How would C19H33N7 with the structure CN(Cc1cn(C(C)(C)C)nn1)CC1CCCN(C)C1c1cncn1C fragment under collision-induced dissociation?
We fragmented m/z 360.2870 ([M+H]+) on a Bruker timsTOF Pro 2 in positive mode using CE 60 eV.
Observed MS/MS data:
strong (>30%): 70.065 [C4H8N+] 94.065 [C6H8N+] 95.073 [C6H9N+] 96.069 [C5H8N2+] 108.081 [C7H10N+] 110.097 [C7H12N+] 125.082 [C5H9N4+]
medium (5-30%): 68.050 [C4H6N+] 77.038 [C6H5+] 79.054 [C6H7+] 80.049 [C5H6N+] 81.058 [C5H7N+] 81.070 [C6H9+] 82.040 [C3H4N3+] 82.053 [C4H6N2+] 82.065 [C5H8N+] 91.054 [C7H7+] 93.070 [C7H9+] 95.061 [C5H7N2+] 97.075 [C5H9N2+]
CCS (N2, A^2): 190.1
